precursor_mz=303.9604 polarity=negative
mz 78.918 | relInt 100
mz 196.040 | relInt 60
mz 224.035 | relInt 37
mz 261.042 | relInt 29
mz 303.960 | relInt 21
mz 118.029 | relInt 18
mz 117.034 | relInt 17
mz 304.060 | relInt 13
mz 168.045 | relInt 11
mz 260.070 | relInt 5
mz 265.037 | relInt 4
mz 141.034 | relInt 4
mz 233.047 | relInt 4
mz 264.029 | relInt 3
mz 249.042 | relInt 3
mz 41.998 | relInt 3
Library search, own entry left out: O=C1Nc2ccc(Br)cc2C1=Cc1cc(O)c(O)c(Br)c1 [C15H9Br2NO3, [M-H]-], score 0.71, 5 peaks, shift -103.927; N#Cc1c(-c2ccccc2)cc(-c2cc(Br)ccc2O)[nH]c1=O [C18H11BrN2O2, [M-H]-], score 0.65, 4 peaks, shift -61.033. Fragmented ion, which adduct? [M-H]-. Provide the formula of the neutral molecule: C13H8BrNO3. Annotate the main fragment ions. 224.035 C13H6NO3-; 196.040 C12H6NO2-; 118.029 C7H4NO-; 78.918 Br-. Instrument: Orbitrap ID-X. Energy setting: 45% (normalized).
